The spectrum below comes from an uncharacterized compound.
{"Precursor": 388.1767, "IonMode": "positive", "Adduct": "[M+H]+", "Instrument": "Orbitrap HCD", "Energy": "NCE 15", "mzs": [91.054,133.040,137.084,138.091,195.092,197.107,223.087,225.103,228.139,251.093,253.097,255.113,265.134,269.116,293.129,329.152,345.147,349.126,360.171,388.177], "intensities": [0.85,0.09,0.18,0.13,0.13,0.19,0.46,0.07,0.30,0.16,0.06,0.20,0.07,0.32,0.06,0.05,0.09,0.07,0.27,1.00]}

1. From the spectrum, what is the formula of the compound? C22H21N5O2
2. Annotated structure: COc1ccc(C)cc1NC(=O)c1nnn(Cc2ccccc2)c1-n1cccc1
